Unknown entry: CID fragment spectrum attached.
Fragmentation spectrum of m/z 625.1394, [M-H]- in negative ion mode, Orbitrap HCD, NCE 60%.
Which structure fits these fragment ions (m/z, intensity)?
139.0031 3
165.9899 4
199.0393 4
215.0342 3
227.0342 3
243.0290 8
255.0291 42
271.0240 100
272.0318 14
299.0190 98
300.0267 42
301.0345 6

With [M-H]- as the ion type, we get M = 625.1394 + 1.0073 = 626.1467.
567 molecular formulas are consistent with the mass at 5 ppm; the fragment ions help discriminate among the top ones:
C22H24F2N10O8S -0.1 ppm, 100%
C35H22F4N2O5 +0.3 ppm, 100%
C24H30N6O10S2 +0.3 ppm, 100%
C27H30O17 -2.6 ppm, 100%
Candidate C27H30O17 preferred (-2.6 ppm, RDBE 13); candidates such as C35H22F4N2O5 achieve the same coverage only with more heteroatom kinds.
Assigned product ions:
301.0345 C15H9O7-, loss of C12H20O10
300.0267 C15H8O7-, loss of C12H21O10
299.0190 C15H7O7-, loss of C12H22O10
272.0318 C14H8O6-, loss of C13H21O11
271.0240 C14H7O6-, loss of C13H22O11
255.0291 C14H7O5-, loss of C13H22O12
Possible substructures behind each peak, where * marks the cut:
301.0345 *Oc1c(-c2ccc(O)cc2)oc2c(O*)c(O)cc(O)c2c1=O
300.0267 *Oc1c(-c2ccc(O)cc2)oc2c(O*)c(O)cc(O)c2c1=O
299.0190 *Oc1c(-c2ccc(O)cc2)oc2c(O*)c(O)cc(O)c2c1=O
Biosynthetic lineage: Shikimates and Phenylpropanoids / Flavonoids / Flavonols
Taken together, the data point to Linocinamarin (C27H30O17; O=c1c(OC2OC(CO)C(O)C(O)C2O)c(-c2ccc(O)cc2)oc2c(OC3OC(CO)C(O)C(O)C3O)c(O)cc(O)c12).
